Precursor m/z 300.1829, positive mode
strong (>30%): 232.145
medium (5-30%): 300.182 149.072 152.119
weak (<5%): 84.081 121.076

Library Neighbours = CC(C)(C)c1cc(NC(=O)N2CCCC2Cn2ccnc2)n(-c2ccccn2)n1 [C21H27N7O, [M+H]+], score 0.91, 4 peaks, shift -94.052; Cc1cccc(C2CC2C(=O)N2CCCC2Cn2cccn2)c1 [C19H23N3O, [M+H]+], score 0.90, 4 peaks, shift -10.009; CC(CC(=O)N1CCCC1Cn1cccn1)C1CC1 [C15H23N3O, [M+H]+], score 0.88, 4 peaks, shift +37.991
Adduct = [M+H]+
Formula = C16H21N5O
Precursor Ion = C16H22N5O+
Fragments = 232.145 C13H18N3O+, 152.119 C8H14N3+, 149.072 C8H9N2O+, 84.081 C5H10N+
Name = 1-methyl-4-(2-{2-[(1H-pyrazol-1-yl)methyl]pyrrolidine-1-carbonyl}cyclopropyl)-1H-pyrazole
Smiles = Cn1cc(C2CC2C(=O)N2CCCC2Cn2cccn2)cn1
Instrument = Bruker timsTOF Pro 2
Collision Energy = 20 eV
Ccs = 176.9
